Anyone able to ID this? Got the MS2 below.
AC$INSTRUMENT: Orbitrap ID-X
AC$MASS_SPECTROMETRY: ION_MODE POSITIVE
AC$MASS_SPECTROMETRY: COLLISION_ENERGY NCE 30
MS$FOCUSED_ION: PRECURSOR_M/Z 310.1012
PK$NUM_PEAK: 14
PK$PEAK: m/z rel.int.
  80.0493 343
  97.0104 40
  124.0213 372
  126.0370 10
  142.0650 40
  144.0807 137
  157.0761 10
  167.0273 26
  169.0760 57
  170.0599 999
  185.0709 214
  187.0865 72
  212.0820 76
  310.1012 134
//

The [M+H]+ assignment implies a neutral mass of 310.1012 - 1.0073 = 309.0939 Da.
Candidate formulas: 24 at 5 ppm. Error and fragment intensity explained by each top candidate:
C9H17ClFN7S +0.2 ppm, 99%
C17H15N3OS +1.1 ppm, 100%
C14H16FN3O2S -2.6 ppm, 100%
Coverage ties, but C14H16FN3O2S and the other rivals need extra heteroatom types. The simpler C17H15N3OS is right (+1.1 ppm; RDBE 12).
My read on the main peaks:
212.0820 C12H10N3O+, loss of C5H6S
187.0865 C11H11N2O+, loss of C6H5NS
185.0709 C11H9N2O+, loss of C6H7NS
170.0599 C11H8NO+, loss of C6H8N2S
169.0760 C11H9N2+, loss of C6H7NOS
144.0807 C10H10N+, loss of C7H6N2OS
124.0213 C6H6NS+, loss of C11H10N2O
Each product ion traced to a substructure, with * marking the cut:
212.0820 *C=NNC(=O)c1ccc(-n2cccc2)cc1
187.0865 *NC(=O)c1ccc(-n2cccc2)cc1
185.0709 *NC(=O)c1ccc(-n2cccc2)cc1
170.0599 *C(=O)c1ccc(-n2cccc2)cc1
Thus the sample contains N'-[(3-methyl-2-thienyl)methylene]-4-(1H-pyrrol-1-yl)benzohydrazide (C17H15N3OS), drawn as Cc1ccsc1C=NNC(=O)c1ccc(-n2cccc2)cc1.
Stereoisomers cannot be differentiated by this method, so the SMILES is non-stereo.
